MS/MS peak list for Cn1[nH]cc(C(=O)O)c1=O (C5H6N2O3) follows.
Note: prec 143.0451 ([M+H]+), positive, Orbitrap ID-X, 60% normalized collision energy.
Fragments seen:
strong (>30%): 57.044 [C2H5N2+]
medium (5-30%): 42.034 53.002 54.034 125.034 [C5H5N2O2+]
weak (<5%): 55.018 55.041 82.028 [C4H4NO+]
